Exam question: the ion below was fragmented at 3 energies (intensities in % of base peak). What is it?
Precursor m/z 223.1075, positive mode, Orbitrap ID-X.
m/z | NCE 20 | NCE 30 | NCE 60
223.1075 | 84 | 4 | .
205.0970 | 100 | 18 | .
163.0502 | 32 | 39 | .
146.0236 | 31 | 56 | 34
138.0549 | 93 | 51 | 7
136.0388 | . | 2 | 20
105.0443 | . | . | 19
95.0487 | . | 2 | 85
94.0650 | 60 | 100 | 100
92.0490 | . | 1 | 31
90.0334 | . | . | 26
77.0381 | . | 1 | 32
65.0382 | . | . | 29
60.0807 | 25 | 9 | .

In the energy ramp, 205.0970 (C11H13N2O2+) starts as the base peak and 94.0650 (C6H8N+) ends as it.
Which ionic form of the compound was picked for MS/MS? [M+H]+. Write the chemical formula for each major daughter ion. 205.0970 C11H13N2O2+, 163.0502 C8H7N2O2+, 146.0236 C8H4NO2+, 138.0549 C7H8NO2+, 136.0388 C7H6NO2+, 105.0443 C6H5N2+, 95.0487 C6H7O+, 94.0650 C6H8N+. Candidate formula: C11H14N2O3. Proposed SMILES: CC(C)NC(=O)Nc1cccc(C(=O)O)c1.
